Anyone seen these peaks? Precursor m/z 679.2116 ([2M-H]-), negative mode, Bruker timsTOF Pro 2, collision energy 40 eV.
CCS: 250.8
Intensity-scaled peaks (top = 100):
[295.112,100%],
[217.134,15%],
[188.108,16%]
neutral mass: 340.1093
precursor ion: C30H39N4O10S2-
fragments: 295.112 C14H19N2O3S-; 217.134 C13H17N2O-; 188.108 C12H14NO-
formula: C15H20N2O5S
groups: carboxylic acid, amide, sulfonamide, benzene ring, piperidine
smiles: CS(=O)(=O)N1CCCC(C(=O)NC(C(=O)O)c2ccccc2)C1
